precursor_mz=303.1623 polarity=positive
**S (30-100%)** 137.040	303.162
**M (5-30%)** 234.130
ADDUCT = [M+H]+
NEUTRAL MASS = 302.1543
FORMULA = C16H19FN4O
SMILES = c1(F)c(C)cccc1C(=O)N1CCC(Cn2cncn2)CC1
INSTRUMENT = Bruker timsTOF Pro 2
COLLISION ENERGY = 20 eV
CCS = 170.7
